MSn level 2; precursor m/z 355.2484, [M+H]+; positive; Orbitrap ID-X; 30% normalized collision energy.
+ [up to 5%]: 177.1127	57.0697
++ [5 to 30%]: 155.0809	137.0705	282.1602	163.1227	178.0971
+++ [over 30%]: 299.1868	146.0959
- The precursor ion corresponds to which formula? C21H31N4O+
- Which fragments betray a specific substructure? 57.0697 = butyl cation
- What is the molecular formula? C21H30N4O
- Calculate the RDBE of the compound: 9
- What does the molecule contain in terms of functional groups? amide; primary amine; benzene ring; pyrrolidine; pyrazole
- Best-matching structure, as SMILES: CC(C)c1cc(C(=O)N2CC(N)C(c3ccccc3)C2)nn1C(C)(C)C
- State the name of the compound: (3S,4R)-1-[1-tert-butyl-5-(propan-2-yl)-1H-pyrazole-3-carbonyl]-4-phenylpyrrolidin-3-amine
